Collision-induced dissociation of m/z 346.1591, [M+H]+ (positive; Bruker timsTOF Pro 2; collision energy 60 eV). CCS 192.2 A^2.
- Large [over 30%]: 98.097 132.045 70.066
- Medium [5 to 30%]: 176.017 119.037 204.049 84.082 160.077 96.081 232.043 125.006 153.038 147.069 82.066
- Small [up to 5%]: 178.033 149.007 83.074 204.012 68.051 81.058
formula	C18H23N3O2S
smiles	CCOc1ccc(-c2nc(C(=O)NCC3CCCN3C)cs2)cc1
